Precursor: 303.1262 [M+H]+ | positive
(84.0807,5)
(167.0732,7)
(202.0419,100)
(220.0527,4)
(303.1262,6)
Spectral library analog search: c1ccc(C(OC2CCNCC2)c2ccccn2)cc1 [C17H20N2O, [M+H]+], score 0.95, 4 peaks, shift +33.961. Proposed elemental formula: C17H19ClN2O. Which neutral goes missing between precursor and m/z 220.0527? C5H9N. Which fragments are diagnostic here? 84.0807 = tetrahydropyridinium (piperidine type). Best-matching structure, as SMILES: Clc1ccc(C(OC2CCNCC2)c2ccccn2)cc1. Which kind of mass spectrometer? Orbitrap ID-X. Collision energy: NCE 20.
